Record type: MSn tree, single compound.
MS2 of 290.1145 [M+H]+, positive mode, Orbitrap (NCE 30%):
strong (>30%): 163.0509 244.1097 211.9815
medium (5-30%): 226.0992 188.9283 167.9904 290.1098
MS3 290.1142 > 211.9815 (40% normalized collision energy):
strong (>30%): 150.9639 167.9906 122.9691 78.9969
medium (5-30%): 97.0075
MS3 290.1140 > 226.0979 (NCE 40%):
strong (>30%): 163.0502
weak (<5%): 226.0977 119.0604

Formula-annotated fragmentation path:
C14H16N3O4+ -(CH4O3)-> C13H12N3O+
1. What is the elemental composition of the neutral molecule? C14H15N3O4
2. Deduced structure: O=C(NC1(C(=O)O)CCOCC1)c1cn2ccccc2n1
